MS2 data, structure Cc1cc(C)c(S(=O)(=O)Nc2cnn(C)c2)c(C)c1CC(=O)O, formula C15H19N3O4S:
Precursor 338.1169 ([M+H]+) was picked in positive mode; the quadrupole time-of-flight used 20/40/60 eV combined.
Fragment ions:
strong (>30%): 96.056 [C4H6N3+] 292.112 [C14H18N3O2S+] 338.117 [C15H20N3O4S+]
medium (5-30%): 97.064 195.048 [C10H11O2S+] 274.155
weak (<5%): 69.045 [C3H5N2+] 91.055 [C7H7+] 131.086 [C10H11+] 177.092 [C11H13O2+]
